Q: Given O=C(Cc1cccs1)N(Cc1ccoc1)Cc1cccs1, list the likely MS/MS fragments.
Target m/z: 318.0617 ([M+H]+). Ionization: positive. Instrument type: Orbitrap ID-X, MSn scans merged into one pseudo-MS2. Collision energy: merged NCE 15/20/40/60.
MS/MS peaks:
mass,I
97.010,100
81.033,46
110.060,30
53.038,25
138.037,24
177.037,16
234.058,14
166.032,14
44.979,12
109.010,11
115.054,8
318.062,7
134.018,7
137.005,6
65.038,6
126.037,6
